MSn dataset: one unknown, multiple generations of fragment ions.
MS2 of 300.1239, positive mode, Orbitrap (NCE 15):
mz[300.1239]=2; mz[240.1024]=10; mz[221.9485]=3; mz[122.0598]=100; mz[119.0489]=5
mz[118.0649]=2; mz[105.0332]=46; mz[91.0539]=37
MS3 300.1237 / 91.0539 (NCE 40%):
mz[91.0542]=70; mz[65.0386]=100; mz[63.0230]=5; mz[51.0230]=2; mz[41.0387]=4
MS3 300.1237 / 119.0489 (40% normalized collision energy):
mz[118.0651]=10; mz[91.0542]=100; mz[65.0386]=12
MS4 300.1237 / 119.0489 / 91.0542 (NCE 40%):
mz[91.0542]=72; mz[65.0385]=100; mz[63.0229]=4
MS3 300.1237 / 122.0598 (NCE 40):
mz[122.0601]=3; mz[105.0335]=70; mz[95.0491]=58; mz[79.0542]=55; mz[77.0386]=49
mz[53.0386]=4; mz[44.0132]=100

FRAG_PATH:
C17H18NO4+, minus C10H11NO4 gives C7H7+
C17H18NO4+, minus C9H11NO3 gives C8H7O+, minus CO gives C7H7+
C17H18NO4+, minus C10H10O3 gives C7H8NO+
Q: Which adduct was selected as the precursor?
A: [M+H]+
Q: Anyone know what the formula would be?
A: C17H17NO4
Q: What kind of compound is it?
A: Benzenoids > Benzene and substituted derivatives > Benzoic acids and derivatives
Q: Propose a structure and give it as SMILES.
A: COC(=O)C(O)C(NC(=O)c1ccccc1)c1ccccc1
